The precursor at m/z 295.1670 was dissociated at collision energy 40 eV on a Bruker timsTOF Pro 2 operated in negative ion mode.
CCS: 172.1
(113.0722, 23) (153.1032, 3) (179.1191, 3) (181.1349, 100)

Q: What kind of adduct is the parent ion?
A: [M-H]-
Q: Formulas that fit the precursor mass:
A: C15H30ClFS (+0.7 ppm), C15H24N2O4 (+2.3 ppm), C9H25N6O3P (+5.7 ppm), C12H28N2O4S (-9.1 ppm); 21 CHNOPSFCl formulas within 10 ppm
Q: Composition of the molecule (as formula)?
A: C15H24N2O4
Q: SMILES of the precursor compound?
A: CCCC(=O)N1CCCC1C(=O)N1CCCC(C(=O)O)C1
